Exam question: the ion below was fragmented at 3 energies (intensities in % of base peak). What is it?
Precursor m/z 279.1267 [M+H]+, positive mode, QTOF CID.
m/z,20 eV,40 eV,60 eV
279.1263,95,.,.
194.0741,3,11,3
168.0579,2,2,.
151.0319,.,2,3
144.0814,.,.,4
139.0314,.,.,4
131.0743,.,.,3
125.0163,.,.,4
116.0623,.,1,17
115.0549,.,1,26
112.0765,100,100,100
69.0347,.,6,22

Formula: C15H19ClN2O
Smiles: O=C(NCCN1CCc2c(Cl)cccc2C1)C1CC1
